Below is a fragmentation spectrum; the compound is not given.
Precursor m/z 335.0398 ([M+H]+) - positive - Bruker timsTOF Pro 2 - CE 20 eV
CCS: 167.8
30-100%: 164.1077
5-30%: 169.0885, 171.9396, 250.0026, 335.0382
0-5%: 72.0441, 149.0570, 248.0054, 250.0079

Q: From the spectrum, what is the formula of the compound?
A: C15H15BrN2O2
Q: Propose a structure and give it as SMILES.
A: N1(C(=O)c2cc(Br)c[nH]2)CCOC(c2ccccc2)C1
